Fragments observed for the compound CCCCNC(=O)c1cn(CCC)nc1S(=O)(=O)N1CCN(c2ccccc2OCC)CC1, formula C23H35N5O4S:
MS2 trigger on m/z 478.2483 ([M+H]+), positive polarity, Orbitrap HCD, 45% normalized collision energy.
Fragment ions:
MZ;rel_int
136.076;30
137.071;196
162.067;34
164.107;999
169.043;58
175.087;31
192.113;37
203.118;196
204.126;670
205.134;65
206.142;210
207.150;29
216.044;43
254.096;35
272.107;111
341.198;31
